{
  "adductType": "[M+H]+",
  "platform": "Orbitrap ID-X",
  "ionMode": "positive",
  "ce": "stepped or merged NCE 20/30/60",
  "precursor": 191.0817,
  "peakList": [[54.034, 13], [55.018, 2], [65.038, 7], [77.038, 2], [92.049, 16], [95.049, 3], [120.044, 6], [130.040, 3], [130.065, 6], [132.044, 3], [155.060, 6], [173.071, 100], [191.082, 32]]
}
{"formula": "C10H10N2O2", "smiles": "CC(O)c1nc(=O)c2ccccc2[nH]1", "name": "Chrysogine"}
